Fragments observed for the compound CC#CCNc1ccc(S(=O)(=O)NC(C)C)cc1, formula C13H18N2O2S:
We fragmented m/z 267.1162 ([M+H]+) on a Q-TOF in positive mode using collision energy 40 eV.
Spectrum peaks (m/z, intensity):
- DOMINANT: 92.050 [C6H6N+] 108.046 130.066 [C9H8N+] 144.082 [C10H10N+]
- INTERMEDIATE: 65.039 92.058 143.073 [C10H9N+] 156.014
Ion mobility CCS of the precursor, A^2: 171.5
